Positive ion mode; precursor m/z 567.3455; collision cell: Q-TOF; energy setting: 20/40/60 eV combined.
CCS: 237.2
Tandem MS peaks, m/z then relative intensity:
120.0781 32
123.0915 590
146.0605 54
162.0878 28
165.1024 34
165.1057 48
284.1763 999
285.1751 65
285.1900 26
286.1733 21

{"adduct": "[2M+H]+", "formula": "C17H21N3O", "fragments": "284.1763 C17H22N3O+, 146.0605 C9H8NO+, 123.0915 C7H11N2+", "smiles": "c1cccc2c1CCN2C(=O)CC(C)c1c(C)n[nH]c1C"}
